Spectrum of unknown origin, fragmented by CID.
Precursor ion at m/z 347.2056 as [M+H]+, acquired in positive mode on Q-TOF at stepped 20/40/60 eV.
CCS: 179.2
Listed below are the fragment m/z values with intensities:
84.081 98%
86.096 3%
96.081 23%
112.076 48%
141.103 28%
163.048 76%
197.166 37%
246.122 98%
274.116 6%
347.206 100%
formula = C16H25F3N4O
smiles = CC(C)(C)NC(=O)C1CCCCN1Cc1nccn1CC(F)(F)F
name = N-tert-butyl-1-{[1-(2,2,2-trifluoroethyl)-1H-imidazol-2-yl]methyl}piperidine-2-carboxamide
